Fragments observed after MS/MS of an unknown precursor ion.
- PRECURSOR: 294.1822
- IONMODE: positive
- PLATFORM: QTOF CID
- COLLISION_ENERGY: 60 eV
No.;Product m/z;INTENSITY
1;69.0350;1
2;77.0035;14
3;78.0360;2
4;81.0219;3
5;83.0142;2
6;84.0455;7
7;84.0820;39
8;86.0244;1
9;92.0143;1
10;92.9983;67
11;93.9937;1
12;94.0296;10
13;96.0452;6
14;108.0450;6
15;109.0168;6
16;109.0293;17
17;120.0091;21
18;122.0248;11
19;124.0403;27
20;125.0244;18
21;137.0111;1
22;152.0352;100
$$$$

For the [M+H]+ case the neutral comes to 294.1822 - 1.0073 = 293.1749 Da.
Of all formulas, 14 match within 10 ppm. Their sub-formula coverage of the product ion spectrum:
C15H23N3O3 +3.3 ppm, 62%
C13H25F2N3S +4.1 ppm, 33%
C9H24N7O2P +6.9 ppm, 26%
With C15H23N3O3, the peak at m/z 124.0403 becomes C6H6NO2+; with C13H25F2N3S it stays unassigned.
Assigned: C15H23N3O3; ppm error +3.3; rings + double bonds 6.
Working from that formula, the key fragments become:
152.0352 C7H6NO3+, loss of C8H18N2
124.0403 C6H6NO2+, loss of C9H18N2O
122.0248 C6H4NO2+, loss of C9H20N2O
120.0091 C6H2NO2+, loss of C9H22N2O
109.0293 C6H5O2+, loss of C9H19N3O
94.0296 C5H4NO+, loss of C10H20N2O2
92.9983 C5HO2+, loss of C10H23N3O
84.0820 C5H10N+, loss of C10H14N2O3; tetrahydropyridinium (piperidine type)
77.0035 C5HO+, loss of C10H23N3O2
Fragments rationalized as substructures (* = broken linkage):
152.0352 *C(=O)c1c[nH]c(=O)cc1OC
124.0403 *c1c[nH]c(=O)cc1OC
122.0248 *c1c[nH]c(=O)cc1OC
120.0091 *C(=O)c1c[nH]c(=O)cc1*
We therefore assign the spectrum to c1[nH]c(=O)cc(OC)c1C(=O)N1CCCC(NC(C)C)C1, a compound of formula C15H23N3O3.
